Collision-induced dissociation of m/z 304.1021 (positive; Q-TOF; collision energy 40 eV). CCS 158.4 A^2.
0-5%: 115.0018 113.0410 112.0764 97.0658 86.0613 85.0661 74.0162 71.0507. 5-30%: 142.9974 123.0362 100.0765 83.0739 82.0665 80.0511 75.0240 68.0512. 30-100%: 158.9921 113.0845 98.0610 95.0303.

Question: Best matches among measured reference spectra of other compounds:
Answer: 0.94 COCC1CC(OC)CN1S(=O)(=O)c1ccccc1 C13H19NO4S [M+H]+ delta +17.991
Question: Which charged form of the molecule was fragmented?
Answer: [M+H]+
Question: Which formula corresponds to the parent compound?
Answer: C13H18FNO4S
Question: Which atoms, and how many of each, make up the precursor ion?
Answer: C13H19FNO4S+
Question: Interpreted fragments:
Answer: 158.9921 C6H4FO2S+; 113.0845 C6H11NO+; 98.0610 C5H8NO+; 95.0303 C6H4F+; 82.0665 C5H8N+
Question: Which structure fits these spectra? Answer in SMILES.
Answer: COCC1CC(OC)CN1S(=O)(=O)c1ccc(F)cc1
